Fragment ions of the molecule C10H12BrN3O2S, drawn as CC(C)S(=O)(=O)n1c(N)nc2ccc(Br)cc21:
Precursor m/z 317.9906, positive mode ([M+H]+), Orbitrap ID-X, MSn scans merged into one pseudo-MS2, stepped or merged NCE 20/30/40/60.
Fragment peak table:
above 30% of base peak: 133.0634,211.9819
5-30%: 79.0415,105.0446,106.0524,160.0869,175.1106,254.0289,317.9912
below 5%: 210.9743
